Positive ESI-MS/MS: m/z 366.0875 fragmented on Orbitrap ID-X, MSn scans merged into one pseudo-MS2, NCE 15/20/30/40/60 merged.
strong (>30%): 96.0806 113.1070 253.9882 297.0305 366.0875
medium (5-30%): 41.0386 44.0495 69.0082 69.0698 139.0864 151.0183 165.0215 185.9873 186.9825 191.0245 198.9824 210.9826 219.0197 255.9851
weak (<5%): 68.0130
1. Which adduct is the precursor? [M+H]+
2. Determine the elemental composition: C16H17Cl2N5O
3. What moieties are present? tertiary amine, urea, benzene ring, pyrazole, aryl chloride
4. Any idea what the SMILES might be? O=C(NCCN1CC=CC1)Nc1ccn(-c2ccc(Cl)cc2Cl)n1
